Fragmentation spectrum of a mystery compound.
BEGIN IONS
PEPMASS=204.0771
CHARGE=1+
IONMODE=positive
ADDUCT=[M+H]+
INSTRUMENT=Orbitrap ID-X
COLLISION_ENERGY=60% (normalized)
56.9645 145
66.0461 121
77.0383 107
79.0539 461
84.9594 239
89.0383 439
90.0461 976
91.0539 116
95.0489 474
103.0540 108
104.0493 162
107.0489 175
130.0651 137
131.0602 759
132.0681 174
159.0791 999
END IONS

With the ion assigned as [M+H]+, the free molecule has mass 204.0771 - 1.0073 = 203.0698.
Considering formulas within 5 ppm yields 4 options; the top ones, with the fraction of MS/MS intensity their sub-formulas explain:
C10H9N3O2 +1.7 ppm, 93%
C5H12F3N3S -2.9 ppm, 42%
C7H10FN3O3 -3.9 ppm, 45%
C7H13ClF3N +4.7 ppm, 0%
Only C10H9N3O2 explains m/z 159.0791, assigning it to C9H9N3+; C7H10FN3O3 does not.
Assigned: C10H9N3O2; ppm error +1.7; rings + double bonds 8.
Which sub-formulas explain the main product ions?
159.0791 C9H9N3+, loss of CHO2
107.0489 C7H7O+, loss of C3H3N3O
90.0461 C7H6+, loss of C3H4N3O2
89.0383 C7H5+, loss of C3H5N3O2
79.0539 C6H7+, loss of C4H3N3O2
All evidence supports C10H9N3O2 with the connectivity O=C(O)Cc1ccc(-n2cnnc2)cc1.
